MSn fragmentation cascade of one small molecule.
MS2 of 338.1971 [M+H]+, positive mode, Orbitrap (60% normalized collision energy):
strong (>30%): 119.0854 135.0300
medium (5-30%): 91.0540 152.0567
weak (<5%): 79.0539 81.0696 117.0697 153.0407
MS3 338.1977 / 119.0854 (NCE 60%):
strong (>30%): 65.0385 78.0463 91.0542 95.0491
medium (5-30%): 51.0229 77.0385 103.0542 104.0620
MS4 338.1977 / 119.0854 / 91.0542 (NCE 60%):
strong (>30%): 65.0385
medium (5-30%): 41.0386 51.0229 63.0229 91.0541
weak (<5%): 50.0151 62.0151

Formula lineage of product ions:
C19H24N5O+, minus C10H13N5O gives C9H11+, minus C2H4 gives C7H7+
What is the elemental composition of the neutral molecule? C19H23N5O
SMILES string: Cc1ccc(C2(CNc3nc4[nH]ncc4c(=O)[nH]3)CCCC2)c(C)c1
